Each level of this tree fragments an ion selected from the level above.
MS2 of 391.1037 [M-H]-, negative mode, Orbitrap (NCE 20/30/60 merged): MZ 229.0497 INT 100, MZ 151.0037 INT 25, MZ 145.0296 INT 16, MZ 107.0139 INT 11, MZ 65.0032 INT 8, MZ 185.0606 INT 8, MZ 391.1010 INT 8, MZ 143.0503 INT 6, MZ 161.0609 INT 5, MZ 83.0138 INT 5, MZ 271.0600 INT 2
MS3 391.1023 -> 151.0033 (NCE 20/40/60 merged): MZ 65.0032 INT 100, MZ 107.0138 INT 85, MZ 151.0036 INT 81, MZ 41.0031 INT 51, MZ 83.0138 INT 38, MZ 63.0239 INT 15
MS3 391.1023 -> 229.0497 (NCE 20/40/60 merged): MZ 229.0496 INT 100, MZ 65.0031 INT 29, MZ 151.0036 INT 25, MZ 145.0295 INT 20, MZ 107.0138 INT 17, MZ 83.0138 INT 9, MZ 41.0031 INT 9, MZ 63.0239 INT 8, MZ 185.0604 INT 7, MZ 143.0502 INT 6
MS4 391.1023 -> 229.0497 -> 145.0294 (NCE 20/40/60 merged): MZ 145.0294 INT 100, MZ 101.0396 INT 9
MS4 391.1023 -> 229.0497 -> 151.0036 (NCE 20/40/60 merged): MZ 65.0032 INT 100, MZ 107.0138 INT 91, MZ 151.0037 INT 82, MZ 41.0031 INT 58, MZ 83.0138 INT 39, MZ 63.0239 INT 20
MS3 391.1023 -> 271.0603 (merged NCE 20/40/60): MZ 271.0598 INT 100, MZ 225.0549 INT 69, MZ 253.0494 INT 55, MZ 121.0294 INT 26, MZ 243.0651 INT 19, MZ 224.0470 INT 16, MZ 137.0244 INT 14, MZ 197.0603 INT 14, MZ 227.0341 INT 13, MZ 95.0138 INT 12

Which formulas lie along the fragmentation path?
C19H19O9- -(C12H16O5)-> C7H3O4-
C19H19O9- -(C6H10O5)-> C13H9O4- -(C6H6)-> C7H3O4-
C19H19O9- -(C4H8O4)-> C15H11O5-
1. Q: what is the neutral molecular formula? C19H20O9
2. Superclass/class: Organooxygen compounds / Carbohydrates and carbohydrate conjugates
3. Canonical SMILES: O=C(c1ccccc1)c1c(O)cc(O)cc1OC1OC(CO)C(O)C(O)C1O
4. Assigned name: garcimangosone D
